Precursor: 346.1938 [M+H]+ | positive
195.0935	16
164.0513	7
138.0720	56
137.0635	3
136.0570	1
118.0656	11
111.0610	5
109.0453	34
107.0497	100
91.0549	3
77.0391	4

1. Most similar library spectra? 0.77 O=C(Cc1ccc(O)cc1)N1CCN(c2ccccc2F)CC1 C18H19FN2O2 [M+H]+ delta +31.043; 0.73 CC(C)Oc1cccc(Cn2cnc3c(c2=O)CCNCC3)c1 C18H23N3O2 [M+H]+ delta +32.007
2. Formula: C19H24FN3O2
3. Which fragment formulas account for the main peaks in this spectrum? 138.0720 C8H9FN+, 109.0453 C7H6F+, 107.0497 C7H7O+
4. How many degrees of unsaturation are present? 9
5. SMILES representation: C(c1ccc(O)cc1)N(C)C(=O)NCc1ccc(CN(C)C)c(F)c1
6. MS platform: Bruker timsTOF Pro 2
7. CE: 40 eV
8. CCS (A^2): 172.1
